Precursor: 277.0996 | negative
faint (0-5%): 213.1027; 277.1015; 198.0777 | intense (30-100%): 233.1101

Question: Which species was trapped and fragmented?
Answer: [M-H]-
Question: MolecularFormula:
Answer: C14H15FN2O3
Question: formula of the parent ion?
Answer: C14H14FN2O3-
Question: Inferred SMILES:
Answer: Cc1ccc(F)c(CN(C)Cc2nc(C(=O)O)co2)c1
Question: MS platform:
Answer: Bruker timsTOF Pro 2
Question: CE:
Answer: 20/40/60 eV combined
Question: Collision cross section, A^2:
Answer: 168.1
